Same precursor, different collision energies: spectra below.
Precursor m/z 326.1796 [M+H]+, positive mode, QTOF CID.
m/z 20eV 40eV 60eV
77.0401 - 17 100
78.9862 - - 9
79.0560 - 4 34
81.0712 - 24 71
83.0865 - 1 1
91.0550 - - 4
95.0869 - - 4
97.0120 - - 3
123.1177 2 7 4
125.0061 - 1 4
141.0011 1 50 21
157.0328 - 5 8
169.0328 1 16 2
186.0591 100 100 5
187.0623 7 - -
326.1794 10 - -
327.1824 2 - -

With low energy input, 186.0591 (C8H12NO2S+) is the prominent product ion; with high energy input, 77.0401 (C6H5+) is.
1. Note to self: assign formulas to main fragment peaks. 186.0591 C8H12NO2S+, 169.0328 C8H9O2S+, 141.0011 C6H5O2S+, 81.0712 C6H9+, 77.0401 C6H5+
2. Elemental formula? C17H27NO3S
3. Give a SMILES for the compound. CC(CO)(NCCS(=O)(=O)c1ccccc1)C1CCCCC1
